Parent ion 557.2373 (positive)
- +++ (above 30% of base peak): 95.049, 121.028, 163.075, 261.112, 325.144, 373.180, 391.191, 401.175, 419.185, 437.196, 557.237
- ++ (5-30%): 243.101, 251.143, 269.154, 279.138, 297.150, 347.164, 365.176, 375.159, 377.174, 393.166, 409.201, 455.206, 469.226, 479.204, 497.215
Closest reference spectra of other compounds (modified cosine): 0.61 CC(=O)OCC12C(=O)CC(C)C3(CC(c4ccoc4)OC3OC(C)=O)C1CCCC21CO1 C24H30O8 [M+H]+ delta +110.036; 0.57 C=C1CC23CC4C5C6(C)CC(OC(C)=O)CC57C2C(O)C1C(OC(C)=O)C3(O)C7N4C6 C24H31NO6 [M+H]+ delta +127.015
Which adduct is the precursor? [M+H-H2O]+
Which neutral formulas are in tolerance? C29H39ClF4N2OS (-0.3 ppm), C30H38O11 (-1.4 ppm), C28H38ClF3N2O5 (-2.7 ppm), C20H32F6N10OS (+3.6 ppm); 258 CHNOPSFCl formulas within 5 ppm
Q: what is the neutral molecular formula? C30H38O11
Parent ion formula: C30H37O10+
What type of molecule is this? Prenol lipids
Biosynthetic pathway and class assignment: Terpenoids / Triterpenoids
Compound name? Isochuanliansu
Proposed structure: CC(=O)OC1CC(O)C23COC(O)C1(C)C2CC(O)C1(C)C2C(=O)CC(c4ccoc4)C2(C)C(OC(C)=O)C(=O)C13
Instrument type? Orbitrap ID-X
CE: NCE 20
